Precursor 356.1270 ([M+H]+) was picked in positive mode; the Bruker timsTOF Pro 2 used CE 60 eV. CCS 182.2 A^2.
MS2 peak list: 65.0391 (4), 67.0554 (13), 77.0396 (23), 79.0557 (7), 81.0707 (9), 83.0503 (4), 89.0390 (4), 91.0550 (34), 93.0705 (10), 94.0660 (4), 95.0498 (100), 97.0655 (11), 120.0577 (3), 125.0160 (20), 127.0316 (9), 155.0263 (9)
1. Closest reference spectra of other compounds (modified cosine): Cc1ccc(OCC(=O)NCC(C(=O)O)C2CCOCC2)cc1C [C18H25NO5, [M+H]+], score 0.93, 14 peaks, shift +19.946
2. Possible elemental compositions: C17H22ClNO5 (+3.0 ppm), C19H13N7O (+4.4 ppm), C10H16F3N7O4 (-5.2 ppm); 79 CHNOPSFCl formulas within 10 ppm
3. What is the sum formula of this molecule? C17H22ClNO5
4. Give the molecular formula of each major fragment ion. 95.0498 C6H7O+; 91.0550 C7H7+; 77.0396 C6H5+
5. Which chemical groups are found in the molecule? carboxylic acid, amide, benzene ring, aryl chloride
6. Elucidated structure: Cc1ccc(Cl)c(OCC(=O)NCC(C(=O)O)C2CCOCC2)c1
